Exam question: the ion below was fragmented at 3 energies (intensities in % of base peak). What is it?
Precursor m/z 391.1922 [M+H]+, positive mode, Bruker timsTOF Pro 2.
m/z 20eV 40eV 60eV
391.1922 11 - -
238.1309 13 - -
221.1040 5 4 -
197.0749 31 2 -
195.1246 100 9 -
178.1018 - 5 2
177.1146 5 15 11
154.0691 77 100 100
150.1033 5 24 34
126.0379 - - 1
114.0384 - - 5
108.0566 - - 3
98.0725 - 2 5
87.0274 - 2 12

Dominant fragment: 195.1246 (C9H15N4O+) at low energy, 154.0691 (C8H12NS+) at high energy.
{"fragments": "238.1309 C10H16N5O2+; 197.0749 C9H13N2OS+; 195.1246 C9H15N4O+; 177.1146 C9H13N4+; 154.0691 C8H12NS+; 150.1033 C8H12N3+", "formula": "C18H26N6O2S", "smiles": "O=C1C(NC(=O)NC(C)(C)c2nc(C)c(C)s2)CCCN1c1ccn(C)n1"}
